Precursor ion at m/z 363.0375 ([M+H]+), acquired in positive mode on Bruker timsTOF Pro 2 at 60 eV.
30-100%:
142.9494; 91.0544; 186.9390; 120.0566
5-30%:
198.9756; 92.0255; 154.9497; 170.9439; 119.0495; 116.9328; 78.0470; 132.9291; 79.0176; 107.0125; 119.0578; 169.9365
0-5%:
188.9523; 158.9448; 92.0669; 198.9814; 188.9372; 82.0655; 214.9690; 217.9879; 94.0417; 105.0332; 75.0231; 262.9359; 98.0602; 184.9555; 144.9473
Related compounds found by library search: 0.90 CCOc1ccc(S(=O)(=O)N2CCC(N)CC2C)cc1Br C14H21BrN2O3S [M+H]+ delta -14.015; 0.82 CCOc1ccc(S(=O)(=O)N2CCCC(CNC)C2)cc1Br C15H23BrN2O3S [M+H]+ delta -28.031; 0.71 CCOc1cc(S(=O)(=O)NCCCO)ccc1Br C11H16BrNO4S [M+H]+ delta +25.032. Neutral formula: C13H19BrN2O3S. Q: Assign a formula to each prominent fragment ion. 142.9494 C5H4Br+, 120.0566 C8H8O+, 91.0544 C7H7+. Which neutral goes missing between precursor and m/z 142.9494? C8H16N2O3S. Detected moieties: primary amine, sulfonamide, benzene ring, piperidine, aryl bromide. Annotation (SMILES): O=S(=O)(c1ccc(OCC)c(Br)c1)N1CCC(N)CC1.
